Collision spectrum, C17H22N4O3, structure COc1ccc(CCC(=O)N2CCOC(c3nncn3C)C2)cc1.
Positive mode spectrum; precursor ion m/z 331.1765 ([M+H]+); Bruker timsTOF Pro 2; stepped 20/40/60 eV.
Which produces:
abundant (above 30% of base peak) at m/z 121.0655 [C8H9O+] 169.1091 [C7H13N4O+] 331.1766 [C17H23N4O3+].
less abundant (5-30%) at m/z 84.0559 [C3H6N3+] 86.0603 [C4H8NO+] 96.0563 [C4H6N3+] 98.0720 [C4H8N3+].
low abundance (below 5%) at m/z 72.0447 [C3H6NO+] 77.0391 [C6H5+] 91.0547 [C7H7+] 114.0670 [C4H8N3O+] 140.0824 [C6H10N3O+].
Collision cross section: 166.7
